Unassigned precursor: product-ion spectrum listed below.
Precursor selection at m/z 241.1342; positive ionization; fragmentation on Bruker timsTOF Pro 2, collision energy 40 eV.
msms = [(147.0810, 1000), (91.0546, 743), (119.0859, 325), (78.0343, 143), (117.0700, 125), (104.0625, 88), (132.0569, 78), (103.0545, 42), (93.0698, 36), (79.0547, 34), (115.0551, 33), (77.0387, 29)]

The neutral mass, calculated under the [M+H]+ assumption, is 241.1342 - 1.0073 = 240.1269 Da.
We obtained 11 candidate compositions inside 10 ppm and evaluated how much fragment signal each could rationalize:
C12H17FN2O2 -2.0 ppm, 99%
C15H16N2O +2.8 ppm, 100%
C13H21O2P -4.1 ppm, 93%
Result: C15H16N2O (+2.8 ppm, RDBE 9). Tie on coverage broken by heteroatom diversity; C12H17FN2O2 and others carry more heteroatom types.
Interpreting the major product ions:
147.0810 C10H11O+, loss of C5H6N2
132.0569 C9H8O+, loss of C6H9N2
119.0859 C9H11+, loss of C6H6N2O
117.0700 C9H9+, loss of C6H8N2O
104.0625 C8H8+, loss of C7H9N2O
91.0546 C7H7+, loss of C8H10N2O; benzyl/tropylium
78.0343 C5H4N+, loss of C10H13NO
Structural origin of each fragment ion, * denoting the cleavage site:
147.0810 *C(=O)c1ccc(C(C)C)cc1
119.0859 *c1ccc(C(C)C)cc1
117.0700 *c1ccc(C(C)C)cc1
78.0343 *c1ccccn1
Annotation: CC(C)c1ccc(C(=O)Nc2ccccn2)cc1, C15H16N2O
